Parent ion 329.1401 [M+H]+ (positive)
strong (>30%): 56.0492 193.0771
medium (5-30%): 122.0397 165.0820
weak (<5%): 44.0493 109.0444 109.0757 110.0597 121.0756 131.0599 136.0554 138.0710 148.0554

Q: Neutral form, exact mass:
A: 328.1336
Q: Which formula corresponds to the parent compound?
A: C17H17FN4O2
Q: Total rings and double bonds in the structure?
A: 11
Q: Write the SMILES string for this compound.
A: O=C(CN1CCN(c2ccc(F)cc2)C1=O)NCc1ccccn1
Q: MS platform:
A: Orbitrap ID-X
Q: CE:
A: 60% (normalized)
